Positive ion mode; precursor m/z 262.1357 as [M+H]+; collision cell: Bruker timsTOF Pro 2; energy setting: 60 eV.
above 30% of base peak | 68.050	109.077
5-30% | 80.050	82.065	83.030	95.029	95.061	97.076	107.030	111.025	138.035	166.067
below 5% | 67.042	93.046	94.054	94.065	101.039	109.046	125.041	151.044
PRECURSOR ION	C14H17FN3O+
DIAGNOSTIC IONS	109.046 = fluorobenzyl
FORMULA	C14H16FN3O
SMILES	Cc1nn(C)cc1CN1CCOc2cc(F)ccc21
